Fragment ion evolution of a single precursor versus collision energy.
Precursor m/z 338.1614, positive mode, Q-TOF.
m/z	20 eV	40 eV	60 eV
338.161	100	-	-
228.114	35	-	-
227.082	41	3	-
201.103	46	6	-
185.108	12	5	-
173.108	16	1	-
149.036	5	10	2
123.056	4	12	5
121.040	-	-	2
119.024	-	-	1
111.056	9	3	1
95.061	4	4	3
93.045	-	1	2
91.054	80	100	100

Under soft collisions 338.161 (C18H20N5O2+) leads; under hard collisions 91.054 (C7H7+) leads.
Anyone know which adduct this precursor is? [M+H]+
Which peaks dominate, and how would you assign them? 228.114 C13H14N3O+; 227.082 C13H11N2O2+; 201.103 C12H13N2O+; 185.108 C12H13N2+; 173.108 C11H13N2+; 149.036 C7H5N2O2+; 123.056 C6H7N2O+; 91.054 C7H7+
Which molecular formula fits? C18H19N5O2
Can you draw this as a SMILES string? Cn1nccc1CNC(=O)Nc1ccnc(OCc2ccccc2)c1
